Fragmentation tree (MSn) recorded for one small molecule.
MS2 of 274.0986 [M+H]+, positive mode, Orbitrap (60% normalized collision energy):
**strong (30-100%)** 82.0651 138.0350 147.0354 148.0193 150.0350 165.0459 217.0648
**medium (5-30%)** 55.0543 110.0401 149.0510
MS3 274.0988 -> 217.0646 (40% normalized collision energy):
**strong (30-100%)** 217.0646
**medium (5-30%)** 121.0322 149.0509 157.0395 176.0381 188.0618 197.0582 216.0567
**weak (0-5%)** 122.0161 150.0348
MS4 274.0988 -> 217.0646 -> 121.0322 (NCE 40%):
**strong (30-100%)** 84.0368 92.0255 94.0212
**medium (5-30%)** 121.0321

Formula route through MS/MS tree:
C14H13FN3O2+ -(C3H5O)-> C11H8FN3O+
Question: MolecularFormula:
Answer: C14H12FN3O2
Question: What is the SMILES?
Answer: C(CC)c1nc(-c2nc3cccc(F)c3c(=O)[nH]2)co1
